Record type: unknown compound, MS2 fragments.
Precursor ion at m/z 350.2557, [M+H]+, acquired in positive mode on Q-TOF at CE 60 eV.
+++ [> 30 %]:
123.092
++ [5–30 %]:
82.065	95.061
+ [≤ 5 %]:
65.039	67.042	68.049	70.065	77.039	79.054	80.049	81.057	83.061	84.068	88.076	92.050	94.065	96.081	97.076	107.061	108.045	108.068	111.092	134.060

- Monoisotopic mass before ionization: 349.2478
- Calculated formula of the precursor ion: C18H32N5O2+
- Annotated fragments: 123.092 C7H11N2+, 108.068 C6H8N2+, 95.061 C5H7N2+, 82.065 C5H8N+, 80.049 C5H6N+, 68.049 C4H6N+, 67.042 C4H5N+
- Formula: C18H31N5O2
- Functional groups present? amide; tertiary amine; piperazine; morpholine; pyrazole
- Annotated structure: c1(CN2CCN(C(C)C(=O)N3CCOCC3)CC2)cn(C)nc1CC
